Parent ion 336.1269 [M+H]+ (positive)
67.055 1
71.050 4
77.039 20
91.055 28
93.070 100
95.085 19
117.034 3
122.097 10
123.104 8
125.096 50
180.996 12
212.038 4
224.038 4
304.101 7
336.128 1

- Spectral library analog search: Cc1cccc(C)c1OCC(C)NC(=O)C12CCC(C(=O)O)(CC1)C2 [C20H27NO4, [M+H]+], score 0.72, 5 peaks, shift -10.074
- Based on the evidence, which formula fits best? C17H21NO4S
- Calculated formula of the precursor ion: C17H22NO4S+
- Is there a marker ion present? 77.039 = phenyl
- Which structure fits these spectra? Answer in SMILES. COC1CC(N(C)S(=O)(=O)c2cccc3ccoc23)C12CCC2
- Instrument: Bruker timsTOF Pro 2
- Energy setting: 20 eV
- Collision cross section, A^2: 267.5
